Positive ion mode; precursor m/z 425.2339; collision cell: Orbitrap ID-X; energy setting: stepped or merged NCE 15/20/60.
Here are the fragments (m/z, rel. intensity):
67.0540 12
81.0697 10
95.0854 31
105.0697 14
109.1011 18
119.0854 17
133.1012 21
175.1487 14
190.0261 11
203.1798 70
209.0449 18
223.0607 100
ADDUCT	[M+H-H2O]+
PRECURSOR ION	C26H33O5+
FORMULA	C26H34O6
RDBE	10
CLASS	Coumarins and derivatives
SMILES	COc1cc2ccc(=O)oc2c(OC)c1OCC1C(C)=CCC2C(C)(C)C(O)CCC12C
REPORTED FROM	Achillea pseudopectinata, Achillea ochroleuca
